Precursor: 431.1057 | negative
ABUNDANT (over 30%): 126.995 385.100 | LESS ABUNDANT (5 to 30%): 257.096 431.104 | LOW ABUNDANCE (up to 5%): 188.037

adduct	[M+HCOO]-
neutral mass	386.1067
candidate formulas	C17H23ClN2O4S (+2.0 ppm), C14H25F2N2O2PS2 (+3.1 ppm), C9H19ClF4N6O4 (-4.5 ppm), C16H20FN2O6P (+8.3 ppm), C22H23ClO2S (-8.4 ppm); 158 CHNOPSFCl formulas within 10 ppm
formula	C17H23ClN2O4S
fragments	385.100 C17H22ClN2O4S-; 257.096 C11H17N2O3S-; 126.995 C6H4ClO-
groups	sulfone, urea, benzene ring, pyrrolidine, aryl chloride
smiles	CS(=O)(=O)CC1(CNC(=O)N2CCC(Oc3ccccc3Cl)C2)CC1
instrument	Bruker timsTOF Pro 2
collision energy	20 eV
ccs	199.2
